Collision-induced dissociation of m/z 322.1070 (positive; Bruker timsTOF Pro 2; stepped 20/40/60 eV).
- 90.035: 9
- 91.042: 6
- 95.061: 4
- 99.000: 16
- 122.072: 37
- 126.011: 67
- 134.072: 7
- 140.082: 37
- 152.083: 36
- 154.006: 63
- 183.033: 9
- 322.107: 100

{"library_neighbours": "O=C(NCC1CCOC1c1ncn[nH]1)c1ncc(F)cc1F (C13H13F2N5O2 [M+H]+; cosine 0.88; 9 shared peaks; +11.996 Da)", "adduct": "[M+H]+", "neutral_mass": "321.0993", "formula": "C14H16ClN5O2", "smiles": "c1ncc(C(=O)NCC2CCOC2c2ncn[nH]2)c(C)c1Cl"}
